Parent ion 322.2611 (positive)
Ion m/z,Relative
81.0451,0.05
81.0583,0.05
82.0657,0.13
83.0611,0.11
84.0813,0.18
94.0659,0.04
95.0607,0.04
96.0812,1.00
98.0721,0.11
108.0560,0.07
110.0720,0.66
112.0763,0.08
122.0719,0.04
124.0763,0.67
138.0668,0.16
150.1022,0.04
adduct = [M+H]+
formula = C17H31N5O
precursor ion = C17H32N5O+
fragments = 138.0668 C6H8N3O+, 124.0763 C7H10NO+, 110.0720 C5H8N3+, 96.0812 C6H10N+, 84.0813 C5H10N+
groups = amide; tertiary amine; piperidine; pyrazole
smiles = Cc1cc(NC(=O)CN2CCCC(N(C)C)C2)n(C(C)(C)C)n1
instrument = Bruker timsTOF Pro 2
collision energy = 60 eV
ccs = 184.3
